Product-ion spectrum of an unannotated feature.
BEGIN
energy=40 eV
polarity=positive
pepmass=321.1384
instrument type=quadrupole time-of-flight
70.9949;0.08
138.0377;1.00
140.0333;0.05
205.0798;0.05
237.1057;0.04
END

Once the [M+H]+ adduct is accounted for, M = 321.1384 - 1.0073 = 320.1311 Da.
49 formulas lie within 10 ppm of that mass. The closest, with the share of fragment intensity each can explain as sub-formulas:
C15H20N4O2S +1.3 ppm, 100%
C10H21ClN8S +4.0 ppm, 96%
C12H18F2N4O4 +4.7 ppm, 100%
C7H16F4N8O2 -6.6 ppm, 97%
C7H19ClF2N8O2 +7.4 ppm, 97%
Fragment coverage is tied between C15H20N4O2S and C12H18F2N4O4; the assignment is C15H20N4O2S (+1.3 ppm, RDBE 8).
Assigned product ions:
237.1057 C12H17N2OS+, loss of C3H4N2O
205.0798 C11H13N2S+, loss of C4H8N2O2
138.0377 C7H8NS+, loss of C8H13N3O2
Substructures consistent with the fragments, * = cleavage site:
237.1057 *C1CC(OC)CN1Cc1csc(C2CC2)n1
205.0798 *C1CC(*)N(Cc2csc(C3CC3)n2)C1
138.0377 *Cc1csc(C2CC2)n1
Record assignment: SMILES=COC1CC(c2nc(C)no2)N(Cc2csc(C3CC3)n2)C1; formula=C15H20N4O2S
